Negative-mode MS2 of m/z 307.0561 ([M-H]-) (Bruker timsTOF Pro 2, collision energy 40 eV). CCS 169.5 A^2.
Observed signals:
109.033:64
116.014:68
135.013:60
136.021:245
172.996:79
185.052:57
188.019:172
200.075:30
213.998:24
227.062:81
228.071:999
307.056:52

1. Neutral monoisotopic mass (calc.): 308.0631
2. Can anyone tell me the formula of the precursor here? C14H12FN2O3S-
3. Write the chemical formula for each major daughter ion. 228.071 C13H9FN2O-; 227.062 C13H8FN2O-; 188.019 C7H7FNO2S-; 185.052 C11H6FN2-; 172.996 C6H4FNO2S-; 136.021 C7H3FNO-; 116.014 C7H2NO-
4. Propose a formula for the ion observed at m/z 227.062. C13H8FN2O-
5. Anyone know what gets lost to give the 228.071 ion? CH3O2S
6. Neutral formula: C14H13FN2O3S
7. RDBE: 9
8. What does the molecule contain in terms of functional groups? amide; benzene ring; pyridine; aryl fluoride
9. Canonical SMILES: Cc1ncccc1C(=O)Nc1ccc(S(C)(=O)=O)c(F)c1
10. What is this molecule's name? N-(3-fluoro-4-methanesulfonylphenyl)-2-methylpyridine-3-carboxamide
